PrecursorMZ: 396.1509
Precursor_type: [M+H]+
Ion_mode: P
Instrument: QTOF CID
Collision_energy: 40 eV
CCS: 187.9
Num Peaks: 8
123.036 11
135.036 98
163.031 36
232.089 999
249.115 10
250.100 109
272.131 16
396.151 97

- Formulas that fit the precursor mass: C17H22FN5O3S (+2.2 ppm), C14H26N3O8P (-5.4 ppm), C14H28F3NO4S2 (+6.2 ppm), C17H25F3NO4P (-9.4 ppm); 128 CHNOPSFCl formulas within 10 ppm
- Best-fit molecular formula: C17H22FN5O3S
- Major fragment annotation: 232.089 C12H11FN3O+
- What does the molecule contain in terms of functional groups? amide, sulfonamide, benzene ring, pyrrolidine, aryl fluoride
- Translate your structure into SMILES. C(=O)(c1nc(CCC)n(-c2ccccc2F)n1)N1CCC(NS(C)(=O)=O)C1
